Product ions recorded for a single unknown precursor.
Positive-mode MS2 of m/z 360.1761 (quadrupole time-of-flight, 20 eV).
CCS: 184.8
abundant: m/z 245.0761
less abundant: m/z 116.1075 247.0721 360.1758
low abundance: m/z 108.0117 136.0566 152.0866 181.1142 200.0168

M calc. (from [M+H]+): 360.1761 - 1.0073 = 359.1688 Da
Accurate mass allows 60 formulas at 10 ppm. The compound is C16H26FN3O3S (+2.6 ppm, 5 rings plus double bonds).
Which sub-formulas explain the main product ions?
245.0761 C10H14FN2O2S+, loss of C6H13NO
136.0566 C8H7FN+, loss of C8H20N2O3S
116.1075 C6H14NO+, loss of C10H13FN2O2S
Rough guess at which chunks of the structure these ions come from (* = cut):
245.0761 *S(=O)(=O)NCC(c1cccc(F)c1)N(C)C
116.1075 *N1CC(C)OC(C)C1
The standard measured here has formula C16H26FN3O3S and structure CC1CN(S(=O)(=O)NCC(c2cccc(F)c2)N(C)C)CC(C)O1.
